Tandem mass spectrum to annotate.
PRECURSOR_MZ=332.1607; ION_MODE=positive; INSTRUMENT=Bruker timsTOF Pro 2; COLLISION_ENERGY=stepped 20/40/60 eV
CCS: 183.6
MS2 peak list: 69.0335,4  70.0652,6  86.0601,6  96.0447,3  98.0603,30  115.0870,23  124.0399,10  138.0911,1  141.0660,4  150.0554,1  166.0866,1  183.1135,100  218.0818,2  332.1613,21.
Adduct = [M+H]+
Formula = C17H21N3O4
Smiles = c1cc(C#N)cc(OC)c1OCCCC(=O)N1CCC(C(N)=O)C1
